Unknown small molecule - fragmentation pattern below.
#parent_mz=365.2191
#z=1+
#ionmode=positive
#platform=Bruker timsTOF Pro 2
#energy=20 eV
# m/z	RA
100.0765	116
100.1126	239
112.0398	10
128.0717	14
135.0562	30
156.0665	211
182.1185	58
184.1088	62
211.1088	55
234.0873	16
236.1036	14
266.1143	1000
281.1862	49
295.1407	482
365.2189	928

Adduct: [M+H]+. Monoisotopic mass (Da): 364.2111. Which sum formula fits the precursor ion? C18H29N4O4+. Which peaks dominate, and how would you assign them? 295.1407 C13H19N4O4+, 266.1143 C12H16N3O4+, 211.1088 C10H15N2O3+, 184.1088 C8H14N3O2+, 182.1185 C10H16NO2+, 156.0665 C7H10NO3+, 100.1126 C6H14N+, 100.0765 C5H10NO+. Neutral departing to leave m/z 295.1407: C5H10. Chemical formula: C18H28N4O4. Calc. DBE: 7. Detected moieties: amide; lactam; methoxy; pyrrolidine. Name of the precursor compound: 4-[(2R,4R)-4-methoxy-2-(5-methyl-1,3,4-oxadiazol-2-yl)pyrrolidine-1-carbonyl]-1-(pentan-3-yl)pyrrolidin-2-one. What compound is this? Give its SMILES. CCC(CC)N1CC(C(=O)N2CC(OC)CC2c2nnc(C)o2)CC1=O.
